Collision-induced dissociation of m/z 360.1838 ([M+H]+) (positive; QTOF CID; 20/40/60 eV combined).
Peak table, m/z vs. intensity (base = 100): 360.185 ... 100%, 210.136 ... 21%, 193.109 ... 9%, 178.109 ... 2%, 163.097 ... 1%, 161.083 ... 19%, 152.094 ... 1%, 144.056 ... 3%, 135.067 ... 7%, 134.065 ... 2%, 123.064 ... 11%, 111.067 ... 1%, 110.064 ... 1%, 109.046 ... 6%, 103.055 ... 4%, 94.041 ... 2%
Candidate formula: C18H22FN5O2. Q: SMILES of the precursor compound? COC1CN(c2ccnc(N)n2)CC1NC(=O)CCc1ccccc1F.
